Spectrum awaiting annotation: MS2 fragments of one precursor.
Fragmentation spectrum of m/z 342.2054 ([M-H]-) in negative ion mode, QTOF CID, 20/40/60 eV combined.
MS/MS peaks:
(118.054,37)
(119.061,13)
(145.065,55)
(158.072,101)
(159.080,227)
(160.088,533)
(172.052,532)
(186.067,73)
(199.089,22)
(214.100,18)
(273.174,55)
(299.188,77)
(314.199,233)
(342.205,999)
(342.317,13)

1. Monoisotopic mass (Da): 343.2121
2. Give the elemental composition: C17H25N7O
3. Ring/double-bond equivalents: 9
4. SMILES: N(C(=O)C(C)N1CCN(C)CC1)c1ccc(C)c(-n2nnnc2C)c1
